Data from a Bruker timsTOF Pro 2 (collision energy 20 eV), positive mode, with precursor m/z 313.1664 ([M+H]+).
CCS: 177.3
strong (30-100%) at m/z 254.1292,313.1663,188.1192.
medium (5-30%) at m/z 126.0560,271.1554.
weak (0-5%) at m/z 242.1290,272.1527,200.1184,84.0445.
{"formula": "C17H20N4O2", "fragments": "271.1554 C15H19N4O+; 254.1292 C15H16N3O+; 242.1290 C14H16N3O+; 188.1192 C11H14N3+; 126.0560 C6H8NO2+", "neutral_losses": "C2H2O (ketene) to 271.1554", "rdbe": "10", "smiles": "CC(=O)N1CC(C(=O)Nc2cc(-c3cc(C)cc(C)c3)n[nH]2)C1", "name": "1-acetyl-N-[3-(3,5-dimethylphenyl)-1H-pyrazol-5-yl]azetidine-3-carboxamide"}
